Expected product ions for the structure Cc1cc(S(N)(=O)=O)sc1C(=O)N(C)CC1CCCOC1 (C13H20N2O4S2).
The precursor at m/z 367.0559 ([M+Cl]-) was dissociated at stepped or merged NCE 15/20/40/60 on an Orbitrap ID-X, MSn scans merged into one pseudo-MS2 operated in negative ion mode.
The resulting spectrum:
331.0790 -- 999
175.9840 -- 70
138.0019 -- 110
112.0227 -- 36
96.9598 -- 78
79.9810 -- 63
77.9653 -- 338
56.9803 -- 42
44.9977 -- 211
